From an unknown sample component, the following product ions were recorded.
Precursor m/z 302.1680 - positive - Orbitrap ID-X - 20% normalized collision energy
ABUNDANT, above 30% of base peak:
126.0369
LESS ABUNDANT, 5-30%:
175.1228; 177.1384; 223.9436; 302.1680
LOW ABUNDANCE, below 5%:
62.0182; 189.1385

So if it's [M+H]+, the molecule itself is 302.1680 - 1.0073 = 301.1607 Da.
For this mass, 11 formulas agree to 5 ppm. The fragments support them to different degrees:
C7H21F2N9S -0.5 ppm, 29%
C14H21F2N3O2 +1.8 ppm, 27%
C17H23N3S -1.8 ppm, 95%
The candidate C17H23N3S wins on explained fragment intensity; error -1.8 ppm, RDBE 8.
Interpreting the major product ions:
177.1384 C11H17N2+, loss of C6H7NS
175.1228 C11H15N2+, loss of C6H9NS
126.0369 C6H8NS+, loss of C11H16N2
Putative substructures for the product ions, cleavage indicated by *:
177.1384 *N1CCN(Cc2ccccc2)CC1
175.1228 *N1CCN(Cc2ccccc2)CC1
126.0369 *Cc1sc(C)nc1C
Assigned: 1-benzyl-4-[(2,4-dimethyl-1,3-thiazol-5-yl)methyl]piperazine / C17H23N3S / Cc1nc(C)c(CN2CCN(Cc3ccccc3)CC2)s1
